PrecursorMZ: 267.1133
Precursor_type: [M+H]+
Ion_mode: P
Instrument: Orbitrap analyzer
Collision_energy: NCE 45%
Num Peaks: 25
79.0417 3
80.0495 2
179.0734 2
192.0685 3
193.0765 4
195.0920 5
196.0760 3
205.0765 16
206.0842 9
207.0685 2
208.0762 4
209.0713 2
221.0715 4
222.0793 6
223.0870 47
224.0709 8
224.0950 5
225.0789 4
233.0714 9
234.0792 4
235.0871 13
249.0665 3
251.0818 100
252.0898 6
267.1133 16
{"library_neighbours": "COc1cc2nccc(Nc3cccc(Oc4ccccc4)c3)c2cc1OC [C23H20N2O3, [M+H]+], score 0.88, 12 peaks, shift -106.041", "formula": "C16H14N2O2", "fragments": "251.0818 C15H11N2O2+; 235.0871 C15H11N2O+; 233.0714 C15H9N2O+; 223.0870 C14H11N2O+; 205.0765 C14H9N2+", "class": "Benzene and substituted derivatives", "smiles": "C(C#N)(=Cc1ccc(OC)c(OC)c1)c1cccnc1"}
